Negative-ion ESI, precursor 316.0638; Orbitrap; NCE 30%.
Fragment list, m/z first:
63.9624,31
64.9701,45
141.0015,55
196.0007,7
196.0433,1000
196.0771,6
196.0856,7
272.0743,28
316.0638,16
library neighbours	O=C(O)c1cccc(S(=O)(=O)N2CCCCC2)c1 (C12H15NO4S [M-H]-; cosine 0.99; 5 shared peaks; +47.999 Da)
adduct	[M-H]-
neutral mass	317.0722
formula	C16H15NO4S
fragments	196.0433 C9H10NO2S-; 141.0015 C6H5O2S-; 64.9701 HO2S-
class	Tetrahydroisoquinolines
smiles	c1cccc2c1CCN(S(=O)(=O)c1cccc(C(=O)O)c1)C2
